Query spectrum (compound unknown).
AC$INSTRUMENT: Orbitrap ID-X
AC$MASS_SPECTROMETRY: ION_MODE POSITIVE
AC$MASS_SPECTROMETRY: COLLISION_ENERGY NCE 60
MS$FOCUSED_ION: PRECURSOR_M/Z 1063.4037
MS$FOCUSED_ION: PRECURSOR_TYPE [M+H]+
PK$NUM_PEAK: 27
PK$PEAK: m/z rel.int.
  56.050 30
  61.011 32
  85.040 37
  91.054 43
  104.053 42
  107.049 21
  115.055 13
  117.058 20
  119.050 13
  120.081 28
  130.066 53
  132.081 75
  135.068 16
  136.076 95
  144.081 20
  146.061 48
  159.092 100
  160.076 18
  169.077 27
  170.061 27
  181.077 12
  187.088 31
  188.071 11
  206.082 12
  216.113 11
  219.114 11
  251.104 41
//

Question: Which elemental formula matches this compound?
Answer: C49H62N10O13S2
Question: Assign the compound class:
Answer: Carboxylic acids and derivatives / Amino acids, peptides, and analogues
Question: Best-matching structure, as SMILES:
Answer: CSCCC(NC(=O)C(Cc1ccc(O)cc1)NC(=O)C(N)CC(=O)O)C(=O)NCC(=O)NC(Cc1c[nH]c2ccccc12)C(=O)NC(CCSC)C(=O)NC(CC(=O)O)C(=O)NC(Cc1ccccc1)C(N)=O
